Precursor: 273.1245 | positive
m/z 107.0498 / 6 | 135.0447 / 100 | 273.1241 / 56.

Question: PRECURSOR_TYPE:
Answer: [M+H]+
Question: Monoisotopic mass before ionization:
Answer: 272.1161
Question: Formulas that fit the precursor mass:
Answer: C15H16N2O3 (+4.2 ppm), C7H20N4O5S (+6.6 ppm), C11H20F3O2P (+7.1 ppm); 27 CHNOPSFCl formulas within 10 ppm
Question: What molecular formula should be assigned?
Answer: C15H16N2O3
Question: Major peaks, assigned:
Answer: 135.0447 C8H7O2+; 107.0498 C7H7O+
Question: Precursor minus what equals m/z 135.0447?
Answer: C7H10N2O
Question: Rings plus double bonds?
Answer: 9
Question: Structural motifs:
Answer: carboxylic acid, benzene ring, pyrimidine
Question: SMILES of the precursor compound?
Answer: CC(C)c1cc(=O)n(Cc2ccc(C(=O)O)cc2)cn1
Question: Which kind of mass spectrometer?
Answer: Bruker timsTOF Pro 2
Question: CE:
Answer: 20 eV
